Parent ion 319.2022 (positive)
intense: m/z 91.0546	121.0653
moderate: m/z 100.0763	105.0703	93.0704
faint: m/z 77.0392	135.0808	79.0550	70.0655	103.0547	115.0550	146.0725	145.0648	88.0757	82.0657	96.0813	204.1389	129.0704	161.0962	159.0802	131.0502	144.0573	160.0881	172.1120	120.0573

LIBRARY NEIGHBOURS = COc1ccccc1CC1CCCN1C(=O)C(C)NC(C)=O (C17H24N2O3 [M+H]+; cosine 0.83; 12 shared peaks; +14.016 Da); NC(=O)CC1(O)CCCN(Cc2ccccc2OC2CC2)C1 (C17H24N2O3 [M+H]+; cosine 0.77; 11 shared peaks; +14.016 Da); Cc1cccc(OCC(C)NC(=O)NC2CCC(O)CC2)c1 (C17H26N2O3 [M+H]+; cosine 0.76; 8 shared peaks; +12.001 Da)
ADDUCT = [M+H]+
NEUTRAL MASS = 318.1943
CANDIDATE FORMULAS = C18H26N2O3 (+1.8 ppm), C16H31O4P (-3.4 ppm), C11H23FN8O2 (+6.7 ppm); 17 CHNOPSFCl formulas within 10 ppm
FORMULA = C18H26N2O3
FRAGMENTS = 121.0653 C8H9O+; 105.0703 C8H9+; 100.0763 C5H10NO+; 93.0704 C7H9+; 91.0546 C7H7+
SMILES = COc1ccccc1CC1CCCN1CC(=O)N1CCOCC1
NAME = 2-{2-[(2-methoxyphenyl)methyl]pyrrolidin-1-yl}-1-(morpholin-4-yl)ethan-1-one
INSTRUMENT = Bruker timsTOF Pro 2
COLLISION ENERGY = 60 eV
CCS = 173.3
